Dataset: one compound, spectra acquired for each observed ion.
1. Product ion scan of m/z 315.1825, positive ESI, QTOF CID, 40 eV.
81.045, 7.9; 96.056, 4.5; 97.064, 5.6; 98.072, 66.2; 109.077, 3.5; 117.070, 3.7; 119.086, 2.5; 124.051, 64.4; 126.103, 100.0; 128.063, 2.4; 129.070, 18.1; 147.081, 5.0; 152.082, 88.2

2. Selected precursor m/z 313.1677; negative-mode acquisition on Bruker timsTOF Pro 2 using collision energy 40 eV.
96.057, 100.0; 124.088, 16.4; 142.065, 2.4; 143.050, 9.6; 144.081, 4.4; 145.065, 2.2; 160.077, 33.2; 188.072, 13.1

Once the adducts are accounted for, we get 314.1752 from 315.1825 as [M+H]+; 314.1750 from 313.1677 as [M-H]-.
- Molecular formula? C17H22N4O2
- Propose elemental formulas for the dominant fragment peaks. from the [M+H]+ precursor, 152.082 C7H10N3O+; 129.070 C10H9+; 126.103 C6H12N3+; 124.051 C5H6N3O+; 98.072 C4H8N3+
- What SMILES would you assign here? N(C(=O)Nc1c(C)cnn1CC)C1c2ccccc2CCC1O
